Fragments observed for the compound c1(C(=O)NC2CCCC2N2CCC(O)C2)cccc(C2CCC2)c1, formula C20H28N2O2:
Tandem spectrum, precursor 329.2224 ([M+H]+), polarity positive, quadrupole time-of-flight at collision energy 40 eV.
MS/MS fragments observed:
67.054  31
91.054  68
103.054  48
122.060  80
131.049  155
131.086  25
148.076  72
154.123  63
159.081  999
176.107  486
214.123  162
242.154  486
Ion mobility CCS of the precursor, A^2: 188.9
